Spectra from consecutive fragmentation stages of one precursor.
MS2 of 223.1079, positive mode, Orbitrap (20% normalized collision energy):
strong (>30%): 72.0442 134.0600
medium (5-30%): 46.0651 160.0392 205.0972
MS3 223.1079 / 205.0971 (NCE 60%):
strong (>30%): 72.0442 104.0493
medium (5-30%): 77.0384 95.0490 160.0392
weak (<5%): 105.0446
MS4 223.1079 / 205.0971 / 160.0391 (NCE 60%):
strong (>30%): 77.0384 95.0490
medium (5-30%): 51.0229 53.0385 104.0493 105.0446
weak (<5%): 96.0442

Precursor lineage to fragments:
C11H15N2O3+, minus H2O gives C11H13N2O2+, minus C2H7N gives C9H6NO2+
{"adduct": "[M+H]+", "formula": "C11H14N2O3", "smiles": "Cc1ccc(NC(=O)N(C)C)c(C(=O)O)c1"}
